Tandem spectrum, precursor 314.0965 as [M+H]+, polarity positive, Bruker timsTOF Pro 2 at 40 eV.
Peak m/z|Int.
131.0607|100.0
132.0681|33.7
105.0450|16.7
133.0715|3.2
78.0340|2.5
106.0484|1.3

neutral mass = 313.0885
formula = C16H15N3O2S
smiles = CONC(=O)c1ccccc1SCc1cn2ccccc2n1
